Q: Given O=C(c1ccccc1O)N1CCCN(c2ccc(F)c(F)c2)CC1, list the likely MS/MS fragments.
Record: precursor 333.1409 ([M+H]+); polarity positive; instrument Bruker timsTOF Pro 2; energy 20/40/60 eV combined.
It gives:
mz,intensity,formula
93.034,10,C6H5O+
121.029,100,C7H5O2+
142.047,6,C7H6F2N+
156.063,8,C8H8F2N+
170.078,6,C9H10F2N+
185.089,5,C9H11F2N2+
213.121,71,C11H15F2N2+
333.141,18,C18H19F2N2O2+
